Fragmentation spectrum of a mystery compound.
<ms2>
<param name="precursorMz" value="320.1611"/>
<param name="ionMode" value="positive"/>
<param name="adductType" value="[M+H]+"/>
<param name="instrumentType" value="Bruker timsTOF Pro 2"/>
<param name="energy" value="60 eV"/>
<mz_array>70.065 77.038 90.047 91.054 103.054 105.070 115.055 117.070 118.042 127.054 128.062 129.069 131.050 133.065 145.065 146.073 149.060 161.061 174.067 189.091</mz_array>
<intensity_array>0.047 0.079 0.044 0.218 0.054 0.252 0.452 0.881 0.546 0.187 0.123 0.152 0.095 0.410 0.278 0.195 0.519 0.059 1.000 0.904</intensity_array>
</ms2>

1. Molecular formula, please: C16H21N3O4
2. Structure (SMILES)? CC(NC(N)=O)C(=O)N1CCCC1c1cccc2c1OCCO2
